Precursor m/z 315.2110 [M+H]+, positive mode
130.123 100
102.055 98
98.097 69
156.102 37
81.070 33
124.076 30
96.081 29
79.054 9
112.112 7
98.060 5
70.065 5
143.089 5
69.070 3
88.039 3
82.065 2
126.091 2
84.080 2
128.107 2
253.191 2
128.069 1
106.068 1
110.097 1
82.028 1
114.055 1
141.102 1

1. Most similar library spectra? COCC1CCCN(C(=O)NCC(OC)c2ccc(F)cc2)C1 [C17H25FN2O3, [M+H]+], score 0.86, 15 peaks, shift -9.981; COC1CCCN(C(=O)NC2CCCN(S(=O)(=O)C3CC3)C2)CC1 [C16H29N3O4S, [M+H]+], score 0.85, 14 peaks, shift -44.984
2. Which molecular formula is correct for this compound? C16H30N2O2S
3. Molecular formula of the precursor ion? C16H31N2O2S+
4. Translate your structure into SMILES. CCSC1CCCC(NC(=O)N2CCCC(COC)C2)C1
5. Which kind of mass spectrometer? Bruker timsTOF Pro 2
6. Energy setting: 40 eV
7. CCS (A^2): 174.3
